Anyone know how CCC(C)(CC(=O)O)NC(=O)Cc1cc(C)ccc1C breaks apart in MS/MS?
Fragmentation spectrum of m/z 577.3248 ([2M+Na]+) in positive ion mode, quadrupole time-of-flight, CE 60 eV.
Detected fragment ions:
136.0733	121
152.0855	140
186.0885	146
300.1548	999
Ion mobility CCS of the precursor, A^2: 231.0
